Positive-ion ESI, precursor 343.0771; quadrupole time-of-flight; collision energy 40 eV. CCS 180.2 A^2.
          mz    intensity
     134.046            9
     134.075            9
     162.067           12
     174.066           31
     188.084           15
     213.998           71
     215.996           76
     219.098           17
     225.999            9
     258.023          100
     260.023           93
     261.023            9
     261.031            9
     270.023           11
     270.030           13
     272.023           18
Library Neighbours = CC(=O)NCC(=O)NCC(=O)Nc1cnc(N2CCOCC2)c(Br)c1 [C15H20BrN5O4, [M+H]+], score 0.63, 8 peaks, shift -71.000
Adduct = [M+H]+
Formula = C13H19BrN4O2
Smiles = CN(C)CC(=O)Nc1cnc(N2CCOCC2)c(Br)c1
